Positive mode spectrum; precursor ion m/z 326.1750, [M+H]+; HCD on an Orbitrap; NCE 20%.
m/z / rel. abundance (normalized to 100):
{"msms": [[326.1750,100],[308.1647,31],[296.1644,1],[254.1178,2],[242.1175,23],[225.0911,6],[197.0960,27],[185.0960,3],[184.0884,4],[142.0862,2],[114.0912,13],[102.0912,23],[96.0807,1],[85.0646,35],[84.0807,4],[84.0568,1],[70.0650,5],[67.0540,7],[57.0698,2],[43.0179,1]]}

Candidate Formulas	C20H23NO3 (-0.2 ppm), C13H29ClN3O2P (-2.7 ppm), C17H24FNO4 (-3.7 ppm), C15H23F4NO2 (+3.8 ppm); 16 CHNOPSFCl formulas within 5 ppm
Formula	C20H23NO3
Precursor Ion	C20H24NO3+
Fragments	308.1647 C20H22NO2+; 242.1175 C15H16NO2+; 225.0911 C15H13O2+; 197.0960 C14H13O+; 114.0912 C6H12NO+; 102.0912 C5H12NO+; 85.0646 C5H9O+; 67.0540 C5H7+
Neutral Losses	H2O (water) to 308.1647
Rdbe	10
Smiles	Cc1ccc(-c2ccc(OCC(=O)NCC3CCCO3)cc2)cc1
